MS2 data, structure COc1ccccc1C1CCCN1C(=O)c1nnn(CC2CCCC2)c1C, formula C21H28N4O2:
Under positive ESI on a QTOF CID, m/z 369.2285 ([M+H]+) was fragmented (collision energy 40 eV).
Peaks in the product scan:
- high: 83.086, 161.097, 192.114
- mid: 91.055, 105.071, 107.050, 119.050, 121.066, 124.113, 129.071, 130.077, 131.086, 133.065, 136.113, 146.073, 166.123, 176.108
- low: 67.055, 138.128, 159.081
